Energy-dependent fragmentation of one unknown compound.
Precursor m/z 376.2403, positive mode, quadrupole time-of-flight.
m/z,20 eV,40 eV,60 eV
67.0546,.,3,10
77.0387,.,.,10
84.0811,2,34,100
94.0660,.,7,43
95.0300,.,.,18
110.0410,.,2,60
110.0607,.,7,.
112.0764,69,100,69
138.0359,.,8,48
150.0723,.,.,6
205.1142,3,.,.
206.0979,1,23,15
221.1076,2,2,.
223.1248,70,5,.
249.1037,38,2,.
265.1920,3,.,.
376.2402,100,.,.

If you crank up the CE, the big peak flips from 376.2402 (C21H31FN3O2+) to 84.0811 (C5H10N+).
{"adduct": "[M+H]+", "formula": "C21H30FN3O2", "smiles": "c1c(F)cccc1NC(=O)C1CCN(C(=O)NCC2CCC(C)CC2)CC1"}
